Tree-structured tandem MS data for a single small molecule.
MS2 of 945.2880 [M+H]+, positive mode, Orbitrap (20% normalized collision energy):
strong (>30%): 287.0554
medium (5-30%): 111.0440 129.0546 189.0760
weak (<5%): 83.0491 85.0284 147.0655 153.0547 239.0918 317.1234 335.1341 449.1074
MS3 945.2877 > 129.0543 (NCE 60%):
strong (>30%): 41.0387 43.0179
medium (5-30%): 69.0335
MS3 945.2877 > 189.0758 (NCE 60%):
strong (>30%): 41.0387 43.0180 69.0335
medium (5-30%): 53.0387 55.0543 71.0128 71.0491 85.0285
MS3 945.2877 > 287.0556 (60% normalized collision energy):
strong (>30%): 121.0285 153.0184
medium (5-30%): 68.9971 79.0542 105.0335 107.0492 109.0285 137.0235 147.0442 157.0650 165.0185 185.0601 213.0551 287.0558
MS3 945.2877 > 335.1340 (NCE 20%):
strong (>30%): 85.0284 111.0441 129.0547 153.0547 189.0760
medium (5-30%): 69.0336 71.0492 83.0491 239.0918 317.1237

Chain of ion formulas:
C41H53O25+ -(C35H44O22)-> C6H9O3+
C41H53O25+ -(C33H40O20)-> C8H13O5+
1. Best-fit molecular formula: C41H52O25
2. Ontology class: Flavonoids / Flavonoid glycosides
3. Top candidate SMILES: CC(=O)OC1C(C)OC(OC2C(Oc3c(-c4ccc(O)cc4)oc4cc(OC5OC(CO)C(O)C(O)C5O)cc(O)c4c3=O)OC(COC3OC(C)C(O)C(O)C3O)C(O)C2O)C(O)C1O
